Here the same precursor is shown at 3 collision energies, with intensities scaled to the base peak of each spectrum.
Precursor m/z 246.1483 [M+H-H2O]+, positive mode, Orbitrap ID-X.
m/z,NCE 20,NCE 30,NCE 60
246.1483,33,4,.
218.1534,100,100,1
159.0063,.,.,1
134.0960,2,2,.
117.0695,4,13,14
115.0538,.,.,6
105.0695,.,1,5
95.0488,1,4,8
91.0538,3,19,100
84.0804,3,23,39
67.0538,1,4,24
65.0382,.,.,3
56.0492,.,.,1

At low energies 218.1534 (C14H20NO+) dominates the spectrum; 91.0538 (C7H7+) does so at high energies.
- Assigned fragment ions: 218.1534 C14H20NO+, 117.0695 C9H9+, 91.0538 C7H7+, 84.0804 C5H10N+, 67.0538 C5H7+
- What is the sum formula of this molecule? C15H21NO3
- SMILES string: O=C(O)C1(NC(CO)Cc2ccccc2)CCCC1
